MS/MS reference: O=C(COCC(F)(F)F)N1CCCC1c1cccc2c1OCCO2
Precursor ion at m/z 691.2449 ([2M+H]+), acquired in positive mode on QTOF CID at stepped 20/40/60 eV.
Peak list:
70.066=56
147.065=32
182.076=30
182.078=69
182.092=35
183.084=47
189.091=98
189.107=28
210.074=746
346.126=999
Ion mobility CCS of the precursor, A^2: 238.8
